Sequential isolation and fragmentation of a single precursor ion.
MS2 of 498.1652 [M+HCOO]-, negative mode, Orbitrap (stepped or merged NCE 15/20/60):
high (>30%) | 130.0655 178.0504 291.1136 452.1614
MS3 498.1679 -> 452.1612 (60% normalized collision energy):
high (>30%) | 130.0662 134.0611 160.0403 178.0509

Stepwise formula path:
C28H24N3O6- -(CH2O2)-> C27H22N3O4-
Formula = C27H23N3O4
Smiles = Cc1ccccc1NC(=O)C1CCc2ccccc2N1C(=O)c1ccc2c(c1)C(=O)N(C)C2=O
